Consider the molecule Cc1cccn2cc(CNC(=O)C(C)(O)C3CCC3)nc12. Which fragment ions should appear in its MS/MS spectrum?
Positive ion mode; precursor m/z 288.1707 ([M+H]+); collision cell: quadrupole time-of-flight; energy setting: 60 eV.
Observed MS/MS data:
**>30%** 92.050 [C6H6N+],119.061 [C7H7N2+],145.076 [C9H9N2+]
**<5%** 77.039,79.054 [C6H7+],81.070 [C6H9+],91.055 [C7H7+],118.065 [C8H8N+]
Collision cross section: 168.5
